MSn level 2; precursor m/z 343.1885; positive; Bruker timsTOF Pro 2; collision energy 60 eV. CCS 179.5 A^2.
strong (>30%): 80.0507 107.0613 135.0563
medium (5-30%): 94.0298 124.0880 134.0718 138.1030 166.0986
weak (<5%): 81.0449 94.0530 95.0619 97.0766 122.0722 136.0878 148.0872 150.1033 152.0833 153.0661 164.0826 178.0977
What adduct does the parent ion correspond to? [M+H]+. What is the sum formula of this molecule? C17H22N6O2. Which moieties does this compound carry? amide; aniline nitrogen; morpholine; pyrimidine. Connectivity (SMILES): Cc1ncc(C(=O)N2CCOC(c3ccnc(N(C)C)n3)C2)c(C)n1.
